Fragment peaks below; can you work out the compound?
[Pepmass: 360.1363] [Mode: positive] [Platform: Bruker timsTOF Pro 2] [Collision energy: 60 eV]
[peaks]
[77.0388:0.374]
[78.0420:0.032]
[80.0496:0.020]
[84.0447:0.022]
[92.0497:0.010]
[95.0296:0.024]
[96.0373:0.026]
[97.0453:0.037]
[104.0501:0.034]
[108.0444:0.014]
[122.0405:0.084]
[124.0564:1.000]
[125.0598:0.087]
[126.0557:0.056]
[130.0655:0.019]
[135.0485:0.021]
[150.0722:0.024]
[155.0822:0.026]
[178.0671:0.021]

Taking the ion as [M+H]+, the neutral mass is 360.1363 - 1.0073 = 359.1290 Da.
Formula: C18H18FN3O4, +2.5 ppm, RDBE 11 (one of 81 candidates at 10 ppm).
Product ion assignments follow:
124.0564 C7H7FN+, loss of C11H12N2O4
122.0405 C7H5FN+, loss of C11H14N2O4
97.0453 C6H6F+, loss of C12H13N3O4
77.0388 C6H5+, loss of C12H14FN3O4; phenyl
These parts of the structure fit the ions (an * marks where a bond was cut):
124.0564 *CN(*)c1ccccc1F
122.0405 *CN(*)c1ccccc1F
97.0453 *c1ccccc1F
77.0388 *c1ccccc1*
Note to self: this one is Fc1ccccc1N1CC(C(=O)N2CC(c3cc(CO)on3)C2)CC1=O, C18H18FN3O4.
